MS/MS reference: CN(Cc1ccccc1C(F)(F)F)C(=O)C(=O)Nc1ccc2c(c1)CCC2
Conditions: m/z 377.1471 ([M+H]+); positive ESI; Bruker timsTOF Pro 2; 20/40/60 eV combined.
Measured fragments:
**w ≤ 5 %** 132.081, 337.135
**m 5–30 %** 109.045, 150.072, 251.110, 260.107
**s > 30 %** 159.042, 252.119
